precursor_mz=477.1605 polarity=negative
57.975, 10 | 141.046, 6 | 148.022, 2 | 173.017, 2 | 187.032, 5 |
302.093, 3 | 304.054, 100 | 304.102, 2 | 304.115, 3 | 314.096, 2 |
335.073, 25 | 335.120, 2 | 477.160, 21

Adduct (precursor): [M-H]-. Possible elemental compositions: C25H26N4O4S (+0.6 ppm), C26H27FN4S2 (+3.5 ppm), C17H31Cl2F3N6S (+3.7 ppm), C26H27N2O5P (+4.2 ppm); 162 CHNOPSFCl formulas within 5 ppm. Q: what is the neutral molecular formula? C25H26N4O4S. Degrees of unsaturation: 15. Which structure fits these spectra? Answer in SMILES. COc1ccc(C)cc1-n1c(SCC(=O)NCC2CCCO2)nc2c([nH]c3ccccc32)c1=O. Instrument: Orbitrap ID-X. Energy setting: NCE 20/30/45/60 merged.
